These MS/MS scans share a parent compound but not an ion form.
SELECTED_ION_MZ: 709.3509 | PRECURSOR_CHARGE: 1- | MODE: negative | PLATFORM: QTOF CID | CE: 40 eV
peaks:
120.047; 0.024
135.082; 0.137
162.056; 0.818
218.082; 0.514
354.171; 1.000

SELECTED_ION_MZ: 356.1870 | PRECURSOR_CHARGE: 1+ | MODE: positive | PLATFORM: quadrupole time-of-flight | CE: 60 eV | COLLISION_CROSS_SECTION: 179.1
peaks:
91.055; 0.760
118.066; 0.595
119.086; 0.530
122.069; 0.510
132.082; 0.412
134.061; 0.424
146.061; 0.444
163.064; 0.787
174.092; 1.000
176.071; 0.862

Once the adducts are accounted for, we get 355.1791 from 709.3509 as [2M-H]-, 355.1797 from 356.1870 as [M+H]+.
Formula	C21H25NO4
Fragments	from the [M+H]+ precursor, 176.071 C10H10NO2+, 174.092 C11H12NO+, 163.064 C9H9NO2+, 118.066 C8H8N+, 91.055 C7H7+
Smiles	Cc1ccc(C)c(OCC(O)COc2ccc3c(c2)NC(=O)CC3)c1C
